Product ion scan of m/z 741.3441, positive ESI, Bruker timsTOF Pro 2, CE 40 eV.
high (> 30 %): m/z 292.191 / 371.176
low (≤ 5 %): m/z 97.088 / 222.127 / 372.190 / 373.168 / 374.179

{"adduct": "[2M+H]+", "formula": "C16H26N4O4S", "precursor_ion": "C32H53N8O8S2+", "groups": "amide; sulfonamide; piperazine; pyrazole", "smiles": "CC1Cc2c(C(=O)N3CCN(S(C)(=O)=O)CC3(C)C)n[nH]c2C(C)O1"}
